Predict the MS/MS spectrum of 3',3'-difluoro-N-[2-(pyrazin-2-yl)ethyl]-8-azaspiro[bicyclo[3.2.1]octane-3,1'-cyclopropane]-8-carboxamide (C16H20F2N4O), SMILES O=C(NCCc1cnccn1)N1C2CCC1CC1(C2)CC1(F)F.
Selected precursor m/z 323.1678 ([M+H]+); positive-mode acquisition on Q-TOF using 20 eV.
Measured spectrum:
{"mz_array": [107.0610, 150.0668, 174.1094, 200.0888, 323.1683],
 "intensity_array": [4, 86, 100, 14, 84],
 "label": ["", "C7H8N3O+", "C9H14F2N+", "C10H12F2NO+", "C16H21F2N4O+"]}
Ion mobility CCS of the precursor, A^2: 169.7
